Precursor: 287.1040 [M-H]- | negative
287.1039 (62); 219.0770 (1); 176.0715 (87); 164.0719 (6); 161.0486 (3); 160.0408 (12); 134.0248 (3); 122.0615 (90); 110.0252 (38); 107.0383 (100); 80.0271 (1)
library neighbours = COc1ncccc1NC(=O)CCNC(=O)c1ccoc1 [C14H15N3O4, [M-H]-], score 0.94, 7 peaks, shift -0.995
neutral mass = 288.1110
formula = C15H16N2O4
fragments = 176.0715 C10H10NO2-; 122.0615 C7H8NO-; 107.0383 C6H5NO-
groups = amide; methoxy; benzene ring; furan
smiles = COc1cccc(NC(=O)CCNC(=O)c2ccoc2)c1
name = 3-[(furan-3-yl)formamido]-N-(3-methoxyphenyl)propanamide
instrument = Bruker timsTOF Pro 2
collision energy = stepped 20/40/60 eV
ccs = 169.3
